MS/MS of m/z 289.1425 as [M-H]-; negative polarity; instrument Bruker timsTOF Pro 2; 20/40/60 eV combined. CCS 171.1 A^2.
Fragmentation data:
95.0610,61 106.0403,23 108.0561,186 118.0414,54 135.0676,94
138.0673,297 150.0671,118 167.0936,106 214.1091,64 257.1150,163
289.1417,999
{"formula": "C13H18N6O2", "smiles": "c1c(CC)n[nH]c1C(=O)N1CC(OC)CC1c1ncn[nH]1"}
